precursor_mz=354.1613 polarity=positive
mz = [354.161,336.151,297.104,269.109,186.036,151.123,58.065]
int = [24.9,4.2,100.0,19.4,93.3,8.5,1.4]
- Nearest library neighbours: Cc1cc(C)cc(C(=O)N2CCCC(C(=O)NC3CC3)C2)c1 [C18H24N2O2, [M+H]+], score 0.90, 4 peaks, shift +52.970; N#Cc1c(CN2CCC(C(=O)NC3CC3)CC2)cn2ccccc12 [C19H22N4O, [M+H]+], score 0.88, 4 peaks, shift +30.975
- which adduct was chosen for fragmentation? [M+H]+
- Formulas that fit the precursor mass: C22H24ClNO (-1.8 ppm), C17H21F2N3O3 (-3.0 ppm), C12H27N5O3S2 (-4.3 ppm); 30 CHNOPSFCl formulas within 5 ppm
- From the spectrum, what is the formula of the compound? C17H21F2N3O3
- For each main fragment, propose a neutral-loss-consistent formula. 297.104 C14H15F2N2O3+, 269.109 C13H15F2N2O2+, 186.036 C8H6F2NO2+
- What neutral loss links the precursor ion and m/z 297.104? C3H7N
- Compound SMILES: O=C(NC1CC1)C1CCCN(C(=O)c2cccnc2OCC(F)F)C1
- MS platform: Orbitrap ID-X
- Collision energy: NCE 20
